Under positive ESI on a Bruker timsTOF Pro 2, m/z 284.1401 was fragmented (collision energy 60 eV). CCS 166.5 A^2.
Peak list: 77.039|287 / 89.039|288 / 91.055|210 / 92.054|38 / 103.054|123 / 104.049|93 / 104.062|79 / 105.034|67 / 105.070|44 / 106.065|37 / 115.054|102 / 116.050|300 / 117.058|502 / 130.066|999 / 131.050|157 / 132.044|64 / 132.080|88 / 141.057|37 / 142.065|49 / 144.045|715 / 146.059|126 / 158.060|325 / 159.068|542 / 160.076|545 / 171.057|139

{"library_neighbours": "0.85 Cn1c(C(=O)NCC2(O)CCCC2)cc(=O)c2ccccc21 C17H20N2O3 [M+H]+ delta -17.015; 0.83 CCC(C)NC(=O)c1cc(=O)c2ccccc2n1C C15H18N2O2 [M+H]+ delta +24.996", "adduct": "[M+H]+", "candidate_formulas": "C16H17N3O2 (+2.6 ppm), C13H21ClF3N (+4.8 ppm), C11H18ClN7 (+5.7 ppm), C11H17F4N3O (+7.2 ppm); 20 CHNOPSFCl formulas within 10 ppm", "formula": "C16H17N3O2", "fragments": "160.076 C10H10NO+; 159.068 C10H9NO+; 144.045 C9H6NO+; 130.066 C9H8N+; 117.058 C8H7N+", "smiles": "CCC(CC#N)NC(=O)c1cc(=O)c2ccccc2n1C"}
